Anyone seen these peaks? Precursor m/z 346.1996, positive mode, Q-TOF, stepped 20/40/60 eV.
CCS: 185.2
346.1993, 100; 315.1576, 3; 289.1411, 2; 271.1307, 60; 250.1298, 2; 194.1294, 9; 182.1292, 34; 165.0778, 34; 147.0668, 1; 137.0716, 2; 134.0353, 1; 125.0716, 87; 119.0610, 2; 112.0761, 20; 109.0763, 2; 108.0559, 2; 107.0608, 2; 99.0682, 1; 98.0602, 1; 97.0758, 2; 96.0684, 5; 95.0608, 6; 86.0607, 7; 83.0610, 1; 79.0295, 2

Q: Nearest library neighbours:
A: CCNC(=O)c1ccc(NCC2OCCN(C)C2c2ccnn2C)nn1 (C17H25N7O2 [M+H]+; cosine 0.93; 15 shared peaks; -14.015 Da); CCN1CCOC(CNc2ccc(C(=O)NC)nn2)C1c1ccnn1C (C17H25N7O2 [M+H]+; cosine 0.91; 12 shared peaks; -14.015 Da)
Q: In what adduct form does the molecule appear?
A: [M+H]+
Q: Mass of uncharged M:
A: 345.1913
Q: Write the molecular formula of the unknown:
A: C16H23N7O2
Q: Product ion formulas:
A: 271.1307 C13H15N6O+; 182.1292 C9H16N3O+; 165.0778 C7H9N4O+; 125.0716 C6H9N2O+; 112.0761 C6H10NO+
Q: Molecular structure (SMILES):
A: CNC(=O)c1ccc(NCC2OCCN(C)C2c2ccnn2C)nn1
